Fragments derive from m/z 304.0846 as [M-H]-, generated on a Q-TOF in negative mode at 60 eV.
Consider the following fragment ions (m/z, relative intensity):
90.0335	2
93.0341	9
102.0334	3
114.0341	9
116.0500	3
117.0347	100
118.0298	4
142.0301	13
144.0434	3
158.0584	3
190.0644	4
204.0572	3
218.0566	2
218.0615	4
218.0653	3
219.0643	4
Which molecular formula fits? C16H11N5O2
Translate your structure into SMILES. O=C(Nc1cccc(-c2nn[nH]n2)c1)c1cc2ccccc2o1
